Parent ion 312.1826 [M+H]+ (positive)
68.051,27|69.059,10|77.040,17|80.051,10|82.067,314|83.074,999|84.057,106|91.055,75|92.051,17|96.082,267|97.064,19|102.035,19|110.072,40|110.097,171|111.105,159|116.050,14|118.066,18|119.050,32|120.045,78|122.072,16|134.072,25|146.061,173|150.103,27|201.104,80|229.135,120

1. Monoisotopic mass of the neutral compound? 311.1746
2. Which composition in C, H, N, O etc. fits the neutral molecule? C17H21N5O
3. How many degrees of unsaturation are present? 10
4. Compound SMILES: Cc1nc(C2CCCCN2CCOc2ccccc2C#N)n[nH]1
5. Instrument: Bruker timsTOF Pro 2
6. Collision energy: 60 eV
7. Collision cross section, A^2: 171.3
